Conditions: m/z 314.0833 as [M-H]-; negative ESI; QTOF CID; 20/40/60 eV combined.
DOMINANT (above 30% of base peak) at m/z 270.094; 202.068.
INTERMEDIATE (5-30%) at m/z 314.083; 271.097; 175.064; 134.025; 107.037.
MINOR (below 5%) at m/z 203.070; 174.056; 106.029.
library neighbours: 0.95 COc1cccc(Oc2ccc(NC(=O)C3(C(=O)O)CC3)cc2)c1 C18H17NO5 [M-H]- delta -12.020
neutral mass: 315.0907
formula: C17H14FNO4
smiles: O=C(O)C1(C(=O)Nc2ccc(Oc3cccc(F)c3)cc2)CC1
name: 1-{[4-(3-fluorophenoxy)phenyl]carbamoyl}cyclopropane-1-carboxylic acid
